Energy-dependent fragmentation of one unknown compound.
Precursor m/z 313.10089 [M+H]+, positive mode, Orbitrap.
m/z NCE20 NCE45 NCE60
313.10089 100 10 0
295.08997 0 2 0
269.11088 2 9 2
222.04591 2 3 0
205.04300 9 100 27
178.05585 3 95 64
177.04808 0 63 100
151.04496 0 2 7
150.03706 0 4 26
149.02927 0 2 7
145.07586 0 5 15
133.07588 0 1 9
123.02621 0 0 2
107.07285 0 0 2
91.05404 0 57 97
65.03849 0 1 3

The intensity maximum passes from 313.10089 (C17H17N2O2S+) at low energy to 177.04808 (C9H9N2S+) at high energy.
{"fragments": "205.04300 C10H9N2OS+, 178.05585 C9H10N2S+, 177.04808 C9H9N2S+, 91.05404 C7H7+", "formula": "C17H16N2O2S", "name": "benzyl 3-amino-4,6-dimethylthieno[2,3-b]pyridine-2-carboxylate", "smiles": "Cc1cc(C)c2c(N)c(C(=O)OCc3ccccc3)sc2n1"}
